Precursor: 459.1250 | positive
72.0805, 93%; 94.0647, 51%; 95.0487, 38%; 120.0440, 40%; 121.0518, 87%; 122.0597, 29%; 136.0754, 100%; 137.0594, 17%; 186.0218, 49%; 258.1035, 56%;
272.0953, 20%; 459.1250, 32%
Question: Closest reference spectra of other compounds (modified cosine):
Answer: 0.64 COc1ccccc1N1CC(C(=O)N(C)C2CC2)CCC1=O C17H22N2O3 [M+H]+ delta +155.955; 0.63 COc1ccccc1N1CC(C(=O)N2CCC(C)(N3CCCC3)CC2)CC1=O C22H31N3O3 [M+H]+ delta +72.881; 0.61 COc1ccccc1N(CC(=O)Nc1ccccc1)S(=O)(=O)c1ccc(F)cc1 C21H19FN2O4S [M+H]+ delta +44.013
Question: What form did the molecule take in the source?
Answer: [M+H]+
Question: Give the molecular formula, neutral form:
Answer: C19H26N2O7S2
Question: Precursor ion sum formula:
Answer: C19H27N2O7S2+
Question: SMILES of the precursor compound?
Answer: CCN(CC)S(=O)(=O)c1ccc(OC)c(NS(=O)(=O)c2cc(OC)ccc2OC)c1
Question: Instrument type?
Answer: Orbitrap ID-X
Question: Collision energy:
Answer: stepped or merged NCE 15/20/60
